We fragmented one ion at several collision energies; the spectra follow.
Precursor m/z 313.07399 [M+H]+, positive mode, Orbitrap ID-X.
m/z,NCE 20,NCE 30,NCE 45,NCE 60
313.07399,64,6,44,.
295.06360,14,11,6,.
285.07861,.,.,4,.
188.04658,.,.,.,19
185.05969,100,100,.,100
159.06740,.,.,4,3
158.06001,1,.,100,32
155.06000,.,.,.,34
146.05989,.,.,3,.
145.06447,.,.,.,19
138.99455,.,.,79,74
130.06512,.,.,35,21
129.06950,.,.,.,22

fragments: 295.06360 C17H12ClN2O+; 185.05969 C12H9O2+; 158.06001 C10H8NO+; 145.06447 C10H9O+; 129.06950 C10H9+
formula: C17H13ClN2O2
smiles: C(=O)(Nc1ccc(Cl)cn1)c1cc2ccccc2cc1OC
